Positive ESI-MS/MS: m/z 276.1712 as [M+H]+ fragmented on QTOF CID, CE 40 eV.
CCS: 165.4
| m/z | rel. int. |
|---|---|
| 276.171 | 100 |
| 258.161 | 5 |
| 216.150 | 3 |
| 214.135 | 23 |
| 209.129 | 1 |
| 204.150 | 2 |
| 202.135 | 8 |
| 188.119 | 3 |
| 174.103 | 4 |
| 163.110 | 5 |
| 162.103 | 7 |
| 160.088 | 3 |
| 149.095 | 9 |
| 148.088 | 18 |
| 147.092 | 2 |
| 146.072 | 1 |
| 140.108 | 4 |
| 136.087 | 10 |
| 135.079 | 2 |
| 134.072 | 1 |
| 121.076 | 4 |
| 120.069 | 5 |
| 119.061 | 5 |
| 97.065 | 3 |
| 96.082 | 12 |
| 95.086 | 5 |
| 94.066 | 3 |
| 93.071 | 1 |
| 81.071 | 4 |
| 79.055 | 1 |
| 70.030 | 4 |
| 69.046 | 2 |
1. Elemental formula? C15H21N3O2
2. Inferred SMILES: O=C(O)CCC1CCCN(c2ccnc(C3CC3)n2)C1
